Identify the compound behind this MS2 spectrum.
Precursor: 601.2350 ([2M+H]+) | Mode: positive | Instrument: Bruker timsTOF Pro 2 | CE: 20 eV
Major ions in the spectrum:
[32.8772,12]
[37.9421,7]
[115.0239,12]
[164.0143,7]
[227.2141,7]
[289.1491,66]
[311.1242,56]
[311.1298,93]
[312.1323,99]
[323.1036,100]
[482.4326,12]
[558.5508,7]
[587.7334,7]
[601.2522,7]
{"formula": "C13H20N2O4S", "groups": "amide, methoxy, sulfonamide, benzene ring", "smiles": "CCC(C)(C)NS(=O)(=O)c1ccc(OC)c(C(N)=O)c1"}
